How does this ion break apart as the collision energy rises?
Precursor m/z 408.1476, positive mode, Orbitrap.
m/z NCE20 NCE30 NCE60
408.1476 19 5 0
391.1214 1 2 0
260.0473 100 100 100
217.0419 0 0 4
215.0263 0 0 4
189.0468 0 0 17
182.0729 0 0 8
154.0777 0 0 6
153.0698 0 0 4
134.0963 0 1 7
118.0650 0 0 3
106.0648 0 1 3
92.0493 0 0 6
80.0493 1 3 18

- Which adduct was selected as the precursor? [M+H]+
- Fragment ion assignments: 260.0473 C14H11ClNO2+, 189.0468 C12H10Cl+, 80.0493 C5H6N+
- Deduce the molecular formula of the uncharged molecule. C23H22ClN3O2
- What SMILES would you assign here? NC(=O)c1ccc(Oc2ccc(CN3CCCC3c3cccnc3)cc2)c(Cl)c1
